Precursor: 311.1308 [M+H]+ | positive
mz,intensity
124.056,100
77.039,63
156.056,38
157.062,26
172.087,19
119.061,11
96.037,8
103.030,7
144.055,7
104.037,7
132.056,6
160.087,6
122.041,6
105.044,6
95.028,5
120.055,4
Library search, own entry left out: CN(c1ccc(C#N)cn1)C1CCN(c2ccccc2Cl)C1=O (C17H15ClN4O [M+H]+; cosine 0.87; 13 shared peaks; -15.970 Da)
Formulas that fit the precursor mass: C17H15FN4O (+1.7 ppm), C9H19F5N4S (-5.0 ppm), C13H24Cl2N2O2 (+6.6 ppm); 39 CHNOPSFCl formulas within 10 ppm
Candidate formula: C17H15FN4O
Note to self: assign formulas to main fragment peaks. 172.087 C10H10N3+; 124.056 C7H7FN+; 119.061 C7H7N2+; 96.037 C6H5F+; 77.039 C6H5+
Which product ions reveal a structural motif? 77.039 = phenyl
Best-matching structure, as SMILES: CN(c1ccc(C#N)cn1)C1CCN(c2ccccc2F)C1=O
Instrument: Bruker timsTOF Pro 2
Collision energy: 60 eV
CCS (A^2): 172.0
